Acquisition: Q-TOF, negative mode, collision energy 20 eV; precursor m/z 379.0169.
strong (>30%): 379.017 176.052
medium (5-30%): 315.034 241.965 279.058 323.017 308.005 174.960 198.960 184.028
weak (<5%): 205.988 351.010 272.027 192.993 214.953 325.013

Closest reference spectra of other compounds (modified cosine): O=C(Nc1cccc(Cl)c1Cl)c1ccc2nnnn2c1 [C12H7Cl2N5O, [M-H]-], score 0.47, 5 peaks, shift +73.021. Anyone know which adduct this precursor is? [M-H]-. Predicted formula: C16H11Cl2FN4O2. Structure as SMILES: c1c(F)cccc1Cn1cc(C(=O)Nc2cc(Cl)c(O)c(Cl)c2)nn1.
